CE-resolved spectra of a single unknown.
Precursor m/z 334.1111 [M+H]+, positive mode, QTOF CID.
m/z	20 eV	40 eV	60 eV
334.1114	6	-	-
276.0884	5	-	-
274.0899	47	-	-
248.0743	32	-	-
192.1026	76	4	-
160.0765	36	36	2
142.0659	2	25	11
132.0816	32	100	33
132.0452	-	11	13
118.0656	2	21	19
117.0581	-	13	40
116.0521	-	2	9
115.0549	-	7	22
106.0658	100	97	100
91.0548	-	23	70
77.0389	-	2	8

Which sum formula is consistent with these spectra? C17H19NO4S. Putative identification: N-{2-[(benzenesulfonyl)methyl]phenyl}-2-methoxypropanamide. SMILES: COC(C)C(=O)Nc1ccccc1CS(=O)(=O)c1ccccc1.
